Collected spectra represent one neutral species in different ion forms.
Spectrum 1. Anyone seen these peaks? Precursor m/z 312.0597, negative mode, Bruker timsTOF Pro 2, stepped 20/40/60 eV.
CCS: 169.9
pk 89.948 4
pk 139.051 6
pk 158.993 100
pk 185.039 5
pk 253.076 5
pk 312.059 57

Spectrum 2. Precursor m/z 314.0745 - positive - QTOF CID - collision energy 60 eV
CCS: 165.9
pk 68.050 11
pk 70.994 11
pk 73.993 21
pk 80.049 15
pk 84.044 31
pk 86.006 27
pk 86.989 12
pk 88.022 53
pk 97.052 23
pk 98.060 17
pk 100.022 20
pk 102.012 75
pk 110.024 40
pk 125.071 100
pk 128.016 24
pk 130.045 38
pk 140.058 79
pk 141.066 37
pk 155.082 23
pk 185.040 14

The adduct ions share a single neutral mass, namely 313.0670 from 312.0597 as [M-H]-; 313.0672 from 314.0745 as [M+H]+.
FORMULA: C11H15N5O2S2
FRAGMENTS: from the [M+H]+ precursor, 141.066 C6H9N2O2+, 130.045 C4H8N3S+, 125.071 C6H9N2O+, 110.024 C5H4NO2+, 102.012 C2H4N3S+
SMILES: CCNc1nnc(SCc2cc(=O)n(C)c(=O)n2C)s1
NAME: 6-({[5-(ethylamino)-1,3,4-thiadiazol-2-yl]sulfanyl}methyl)-1,3-dimethyl-1,2,3,4-tetrahydropyrimidine-2,4-dione
